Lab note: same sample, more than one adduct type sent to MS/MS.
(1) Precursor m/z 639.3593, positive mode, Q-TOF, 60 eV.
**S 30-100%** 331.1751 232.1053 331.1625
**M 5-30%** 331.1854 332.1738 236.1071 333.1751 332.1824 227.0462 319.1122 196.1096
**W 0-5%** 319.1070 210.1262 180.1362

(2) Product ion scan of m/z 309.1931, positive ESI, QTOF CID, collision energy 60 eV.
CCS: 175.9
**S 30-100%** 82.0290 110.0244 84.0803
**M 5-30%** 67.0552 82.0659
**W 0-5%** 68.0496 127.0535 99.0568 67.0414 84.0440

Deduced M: 308.1850 from 639.3593 as [2M+Na]+; 308.1858 from 309.1931 as [M+H]+.
Question: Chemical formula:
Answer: C15H24N4O3
Question: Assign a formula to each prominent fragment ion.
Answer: from the [M+H]+ precursor, 110.0244 C5H4NO2+; 84.0803 C5H10N+; 82.0659 C5H8N+; 82.0290 C4H4NO+; 67.0552 C5H7+
Question: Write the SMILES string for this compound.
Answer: N(C(=O)N1CCC(NC(=O)c2cc(C)no2)CC1)C(C)(C)C
